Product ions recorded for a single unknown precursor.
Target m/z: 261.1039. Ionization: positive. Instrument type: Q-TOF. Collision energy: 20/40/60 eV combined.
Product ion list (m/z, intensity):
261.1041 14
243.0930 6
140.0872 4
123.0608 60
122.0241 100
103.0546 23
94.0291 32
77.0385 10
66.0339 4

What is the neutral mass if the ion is [M+H]+? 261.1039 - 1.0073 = 260.0966 Da.
Of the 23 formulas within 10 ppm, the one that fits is C14H13FN2O2 (+2.0 ppm, RDBE 9).
Peak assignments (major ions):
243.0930 C14H12FN2O+, loss of water (H2O)
140.0872 C8H11FN+, loss of C6H3NO2
123.0608 C8H8F+, loss of C6H6N2O2
122.0241 C6H4NO2+, loss of C8H10FN
103.0546 C8H7+, loss of C6H7FN2O2
94.0291 C5H4NO+, loss of C9H10FNO
77.0385 C6H5+, loss of C8H9FN2O2; phenyl
66.0339 C4H4N+, loss of C10H10FNO2
Pretty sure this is Fc1ccc(CCNC(=O)c2cccnc2O)cc1 - formula checks out as C14H13FN2O2.
